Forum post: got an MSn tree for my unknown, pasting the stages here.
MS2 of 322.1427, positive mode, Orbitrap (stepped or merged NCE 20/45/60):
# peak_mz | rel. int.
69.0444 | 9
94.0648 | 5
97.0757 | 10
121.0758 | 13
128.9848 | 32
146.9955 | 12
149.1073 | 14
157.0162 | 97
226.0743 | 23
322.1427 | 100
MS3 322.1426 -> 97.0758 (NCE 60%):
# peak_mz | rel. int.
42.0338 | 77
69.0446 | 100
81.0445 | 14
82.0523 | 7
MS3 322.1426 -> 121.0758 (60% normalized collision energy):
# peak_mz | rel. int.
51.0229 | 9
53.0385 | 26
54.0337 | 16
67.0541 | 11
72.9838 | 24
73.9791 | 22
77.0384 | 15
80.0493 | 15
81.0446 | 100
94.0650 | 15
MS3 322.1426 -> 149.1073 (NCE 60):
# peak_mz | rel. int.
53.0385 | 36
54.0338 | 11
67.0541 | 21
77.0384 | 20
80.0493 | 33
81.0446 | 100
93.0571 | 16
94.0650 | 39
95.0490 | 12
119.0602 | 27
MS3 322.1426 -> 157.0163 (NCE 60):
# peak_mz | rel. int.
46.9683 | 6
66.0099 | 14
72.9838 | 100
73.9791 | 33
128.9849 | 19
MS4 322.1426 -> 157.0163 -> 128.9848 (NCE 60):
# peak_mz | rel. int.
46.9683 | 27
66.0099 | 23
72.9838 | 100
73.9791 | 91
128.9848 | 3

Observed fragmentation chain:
C15H21ClN5O+ -(C10H12ClN3O)-> C5H9N2+
C15H21ClN5O+ -(C8H12ClN3O)-> C7H9N2+
C15H21ClN5O+ -(C6H8ClN3O)-> C9H13N2+
C15H21ClN5O+ -(C9H15N3)-> C6H6ClN2O+ -(C2H4)-> C4H2ClN2O+
1. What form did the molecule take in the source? [M+H]+
2. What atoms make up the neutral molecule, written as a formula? C15H20ClN5O
3. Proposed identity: 5-[1-(4-CHLORO-1-ETHYL-1H-PYRAZOLE-5-CARBONYL)PYRROLIDIN-2-YL]-1-ETHYL-1H-PYRAZOLE
4. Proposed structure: CCn1nccc1C1CCCN1C(=O)c1c(Cl)cnn1CC
